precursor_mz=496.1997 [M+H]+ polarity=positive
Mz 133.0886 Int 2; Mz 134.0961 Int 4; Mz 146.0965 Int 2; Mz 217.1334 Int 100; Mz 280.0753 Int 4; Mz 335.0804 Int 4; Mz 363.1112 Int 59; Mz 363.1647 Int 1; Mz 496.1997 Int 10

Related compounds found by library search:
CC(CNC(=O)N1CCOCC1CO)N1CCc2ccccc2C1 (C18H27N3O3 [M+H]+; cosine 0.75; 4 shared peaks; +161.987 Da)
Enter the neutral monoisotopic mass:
495.1940
Molecular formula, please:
C25H29N5O4S
Formula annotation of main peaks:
363.1112 C16H19N4O4S+; 335.0804 C14H15N4O4S+; 280.0753 C12H14N3O3S+; 217.1334 C13H17N2O+; 134.0961 C9H12N+
Functional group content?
amide; aniline nitrogen; sulfonamide; benzene ring; pyrrolidine
Identify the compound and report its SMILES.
O=C(NCCCN1CCCc2ccccc21)c1nnc(-c2ccc(S(=O)(=O)N3CCCC3)cc2)o1
Instrument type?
Orbitrap ID-X
Which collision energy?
30% (normalized)
